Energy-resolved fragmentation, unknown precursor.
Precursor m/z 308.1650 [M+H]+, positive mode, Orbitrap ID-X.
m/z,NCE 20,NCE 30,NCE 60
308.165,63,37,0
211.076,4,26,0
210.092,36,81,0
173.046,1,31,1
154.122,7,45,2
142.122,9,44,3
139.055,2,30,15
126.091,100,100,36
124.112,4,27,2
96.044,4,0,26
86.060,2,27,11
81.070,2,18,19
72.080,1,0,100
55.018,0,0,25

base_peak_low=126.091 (C7H12NO+); base_peak_high=72.080 (C4H10N+)
fragments: 211.076 C11H12FO3+, 210.092 C11H13FNO2+, 154.122 C9H16NO+, 142.122 C8H16NO+, 139.055 C8H8FO+, 126.091 C7H12NO+, 124.112 C8H14N+, 96.044 C5H6NO+
formula: C17H22FNO3
smiles: Cc1ccc(F)c(OCC(=O)N2CCOC3CCCCC32)c1
